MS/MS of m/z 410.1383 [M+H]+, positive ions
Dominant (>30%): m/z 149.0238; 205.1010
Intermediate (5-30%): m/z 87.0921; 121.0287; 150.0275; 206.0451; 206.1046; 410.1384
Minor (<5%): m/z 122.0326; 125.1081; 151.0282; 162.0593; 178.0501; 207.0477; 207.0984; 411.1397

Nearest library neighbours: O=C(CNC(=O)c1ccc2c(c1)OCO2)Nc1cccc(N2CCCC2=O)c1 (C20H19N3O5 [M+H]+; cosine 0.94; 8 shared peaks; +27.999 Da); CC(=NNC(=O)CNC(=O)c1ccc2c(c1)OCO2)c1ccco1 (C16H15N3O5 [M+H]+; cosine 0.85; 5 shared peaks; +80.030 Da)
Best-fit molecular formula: C18H23N3O6S
Canonical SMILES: O=C(NCC(=O)N1CCN(C2CCS(=O)(=O)C2)CC1)c1ccc2c(c1)OCO2
Which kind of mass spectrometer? Bruker timsTOF Pro 2
Energy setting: 20/40/60 eV combined
CCS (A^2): 190.7
